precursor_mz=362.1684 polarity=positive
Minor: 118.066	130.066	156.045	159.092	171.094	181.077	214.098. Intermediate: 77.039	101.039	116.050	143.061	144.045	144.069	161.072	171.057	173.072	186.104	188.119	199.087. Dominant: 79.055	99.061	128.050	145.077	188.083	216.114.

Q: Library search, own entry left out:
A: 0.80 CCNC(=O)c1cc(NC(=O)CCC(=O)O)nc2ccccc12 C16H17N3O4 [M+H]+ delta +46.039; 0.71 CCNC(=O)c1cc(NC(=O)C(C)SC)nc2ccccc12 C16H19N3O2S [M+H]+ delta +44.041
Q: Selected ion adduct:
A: [M+H]+
Q: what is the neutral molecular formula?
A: C19H21F2N3O2
Q: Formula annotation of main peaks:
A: 128.050 C9H6N+, 99.061 C6H8F+, 79.055 C6H7+
Q: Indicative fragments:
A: 77.039 = phenyl
Q: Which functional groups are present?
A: amide; benzene ring; pyridine
Q: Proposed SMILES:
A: CCNC(=O)c1cc(NC(=O)C2CCC(F)(F)CC2)nc2ccccc12
Q: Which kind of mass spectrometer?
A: Bruker timsTOF Pro 2
Q: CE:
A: 60 eV
Q: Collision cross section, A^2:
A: 193.1
